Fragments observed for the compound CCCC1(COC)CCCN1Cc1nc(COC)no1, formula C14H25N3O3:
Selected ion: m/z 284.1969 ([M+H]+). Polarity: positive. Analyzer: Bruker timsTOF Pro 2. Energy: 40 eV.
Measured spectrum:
intense, >30%: 138.128,170.155,128.108,140.144
moderate, 5-30%: 109.102,96.081,113.096,110.097,85.065,109.089,81.071,67.054,79.054,82.064
faint, <5%: 95.086,70.065,107.087,123.105,112.113,108.082
CCS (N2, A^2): 167.1
